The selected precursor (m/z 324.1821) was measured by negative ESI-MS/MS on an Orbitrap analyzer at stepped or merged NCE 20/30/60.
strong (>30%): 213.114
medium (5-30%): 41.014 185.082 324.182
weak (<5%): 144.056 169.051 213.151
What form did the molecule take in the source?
[M-H]-
Determine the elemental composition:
C18H23N5O
Fragment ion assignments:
213.114 C12H13N4-, 41.014 CHN2-
Tentative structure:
O=C(NC1CCCC1)N1CCCC1c1nc(-c2ccccc2)n[nH]1
